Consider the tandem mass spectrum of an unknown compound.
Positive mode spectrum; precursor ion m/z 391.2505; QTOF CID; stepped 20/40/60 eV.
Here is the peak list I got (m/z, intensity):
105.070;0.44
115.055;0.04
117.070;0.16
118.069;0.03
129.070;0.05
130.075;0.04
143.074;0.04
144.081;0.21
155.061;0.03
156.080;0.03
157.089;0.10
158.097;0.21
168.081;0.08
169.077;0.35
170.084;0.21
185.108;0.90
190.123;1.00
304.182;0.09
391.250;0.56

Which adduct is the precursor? [M+H]+. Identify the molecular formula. C24H30N4O. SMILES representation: Cc1ccc(CNCc2ccccc2CN2CCC(O)C2)c(-c2cnn(C)c2)c1.
